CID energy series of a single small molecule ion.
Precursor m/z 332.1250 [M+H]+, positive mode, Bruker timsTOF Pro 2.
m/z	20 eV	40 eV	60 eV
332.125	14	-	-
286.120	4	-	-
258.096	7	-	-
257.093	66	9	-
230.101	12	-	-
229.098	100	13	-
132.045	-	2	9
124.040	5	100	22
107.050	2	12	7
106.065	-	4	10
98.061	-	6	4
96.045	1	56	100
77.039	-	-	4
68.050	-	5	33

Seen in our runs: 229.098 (C13H13N2O2+) tops the low-energy scan, 96.045 (C5H6NO+) tops the high-energy scan.
Give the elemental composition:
C16H17N3O5
Substance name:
2-{2-[4-(2,4-dimethyl-1,3-oxazole-5-amido)phenyl]acetamido}acetic acid
Inferred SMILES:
Cc1nc(C)c(C(=O)Nc2ccc(CC(=O)NCC(=O)O)cc2)o1
